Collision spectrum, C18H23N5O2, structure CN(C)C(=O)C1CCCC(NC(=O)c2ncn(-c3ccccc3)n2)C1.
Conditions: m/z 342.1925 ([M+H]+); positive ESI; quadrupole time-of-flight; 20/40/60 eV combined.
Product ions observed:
BIG PEAKS (>30%)	154.1238
MID-SIZE PEAKS (5-30%)	72.0446, 172.0514, 342.1938
CCS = 186.8
